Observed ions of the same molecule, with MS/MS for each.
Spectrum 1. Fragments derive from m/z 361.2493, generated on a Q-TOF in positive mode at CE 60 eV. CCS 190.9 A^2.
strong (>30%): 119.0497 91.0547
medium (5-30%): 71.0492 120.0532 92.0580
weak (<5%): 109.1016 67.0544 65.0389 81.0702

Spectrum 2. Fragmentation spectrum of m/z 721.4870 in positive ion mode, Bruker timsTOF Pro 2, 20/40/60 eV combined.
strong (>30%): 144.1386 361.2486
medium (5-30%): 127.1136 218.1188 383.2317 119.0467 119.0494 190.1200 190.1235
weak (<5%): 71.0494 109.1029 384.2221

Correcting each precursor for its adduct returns 360.2420 from 361.2493 as [M+H]+; 360.2399 from 721.4870 as [2M+H]+.
- Suggest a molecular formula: C21H32N2O3
- Which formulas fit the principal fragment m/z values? from the [M+H]+ precursor, 119.0497 C8H7O+, 109.1016 C8H13+, 91.0547 C7H7+, 71.0492 C4H7O+, 67.0544 C5H7+
- Translate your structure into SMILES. c1(C(=O)NC(C(=O)NC(C)CCC2CCCO2)C(C)C)ccccc1C
